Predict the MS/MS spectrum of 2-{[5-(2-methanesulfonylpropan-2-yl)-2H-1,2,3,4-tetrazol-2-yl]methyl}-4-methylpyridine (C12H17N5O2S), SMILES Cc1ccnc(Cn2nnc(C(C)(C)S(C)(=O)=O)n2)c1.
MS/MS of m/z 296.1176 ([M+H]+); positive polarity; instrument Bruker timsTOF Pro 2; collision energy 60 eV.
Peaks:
    107.0735: 100 C7H9N+
    92.0501: 18 C6H6N+
    106.0659: 17 C7H8N+
    144.0814: 10
    79.0552: 6
    121.0767: 6
    94.0656: 4 C6H8N+
    77.0395: 3 C6H5+
    131.0732: 2
    146.0899: 2
CCS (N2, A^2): 162.6
